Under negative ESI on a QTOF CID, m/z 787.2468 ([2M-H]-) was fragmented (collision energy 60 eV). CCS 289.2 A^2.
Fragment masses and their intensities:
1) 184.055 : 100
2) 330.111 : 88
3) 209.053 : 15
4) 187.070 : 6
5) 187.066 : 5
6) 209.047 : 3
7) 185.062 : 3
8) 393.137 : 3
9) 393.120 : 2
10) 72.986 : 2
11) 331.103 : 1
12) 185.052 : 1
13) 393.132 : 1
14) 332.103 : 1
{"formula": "C18H20F2N4O2S", "fragments": "187.066 C6H11N4OS-, 184.055 C7H10N3OS-", "groups": "urea; benzene ring; aryl fluoride", "smiles": "O=C(Nc1nnc(C2CCOCC2)s1)NC1(c2ccc(F)cc2F)CCC1"}
